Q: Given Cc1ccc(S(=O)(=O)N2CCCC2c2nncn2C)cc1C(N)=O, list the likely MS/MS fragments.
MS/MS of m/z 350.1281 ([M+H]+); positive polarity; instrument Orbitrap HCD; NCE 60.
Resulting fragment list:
m/z               RelativeIntensity
79.054            29
84.055            29
89.038            18
91.054            5
106.065           100
107.049           20
117.033           58
118.041           6
119.049           9
123.044           5
124.076           5
125.060           13
133.028           5
134.060           83
135.044           19
144.044           8
150.055           17
152.071           45
186.092           5
198.022           8
